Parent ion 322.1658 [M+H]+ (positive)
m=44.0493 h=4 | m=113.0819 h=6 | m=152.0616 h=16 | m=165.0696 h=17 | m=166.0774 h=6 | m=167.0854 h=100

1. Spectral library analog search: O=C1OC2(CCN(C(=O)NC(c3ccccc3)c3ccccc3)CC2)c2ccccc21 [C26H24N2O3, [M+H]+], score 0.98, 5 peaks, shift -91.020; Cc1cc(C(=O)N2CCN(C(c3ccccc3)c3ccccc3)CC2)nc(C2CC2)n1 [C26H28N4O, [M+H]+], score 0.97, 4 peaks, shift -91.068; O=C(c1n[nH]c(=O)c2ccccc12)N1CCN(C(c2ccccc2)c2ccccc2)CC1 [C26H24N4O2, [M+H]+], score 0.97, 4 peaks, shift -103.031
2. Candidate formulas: C10H20F5N5O (-0.9 ppm), C18H19N5O (-1.4 ppm), C13H19F4N5 (+2.7 ppm); 12 CHNOPSFCl formulas within 5 ppm
3. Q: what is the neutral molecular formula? C18H19N5O
4. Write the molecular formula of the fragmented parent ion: C18H20N5O+
5. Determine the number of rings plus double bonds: 12
6. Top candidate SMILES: O=C(NCCn1nccn1)NC(c1ccccc1)c1ccccc1
7. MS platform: Orbitrap ID-X
8. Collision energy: merged NCE 15/20/60
